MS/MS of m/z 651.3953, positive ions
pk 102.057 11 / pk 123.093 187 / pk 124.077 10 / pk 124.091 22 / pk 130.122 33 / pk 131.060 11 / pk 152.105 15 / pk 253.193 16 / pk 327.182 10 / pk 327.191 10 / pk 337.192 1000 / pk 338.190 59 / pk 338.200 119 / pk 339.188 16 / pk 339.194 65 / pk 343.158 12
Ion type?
[2M+Na]+
Candidate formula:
C16H30N2O2S
Label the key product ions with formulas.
337.192 C16H30N2NaO2S+, 130.122 C7H16NO+, 123.093 C7H11N2+
Suggested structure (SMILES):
CCSC1CCCC(NC(=O)N2CCCC(COC)C2)C1
Instrument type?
Bruker timsTOF Pro 2
Which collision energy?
60 eV
CCS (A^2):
253.4
